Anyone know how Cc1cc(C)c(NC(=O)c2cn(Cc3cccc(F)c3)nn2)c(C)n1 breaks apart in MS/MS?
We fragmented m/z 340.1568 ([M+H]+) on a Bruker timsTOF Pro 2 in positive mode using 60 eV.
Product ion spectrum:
147.092 [100%]; 163.087 [42%] "C9H11N2O+"; 146.085 [30%]; 135.092 [17%]; 159.093 [14%]; 132.069 [14%]; 120.081 [12%]; 77.039 [10%] "C6H5+"
CCS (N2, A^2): 189.6
